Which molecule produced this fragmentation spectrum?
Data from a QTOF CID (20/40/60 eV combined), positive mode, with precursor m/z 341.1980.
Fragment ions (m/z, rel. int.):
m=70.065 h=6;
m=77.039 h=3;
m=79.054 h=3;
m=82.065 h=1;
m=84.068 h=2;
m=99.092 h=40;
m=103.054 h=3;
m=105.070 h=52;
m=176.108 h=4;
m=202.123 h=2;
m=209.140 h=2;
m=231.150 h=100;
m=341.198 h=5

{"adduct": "[M+H]+", "formula": "C19H24N4O2", "smiles": "Cc1ccccc1CC(=O)N1CCN(Cc2nc(C3CC3)no2)CC1"}
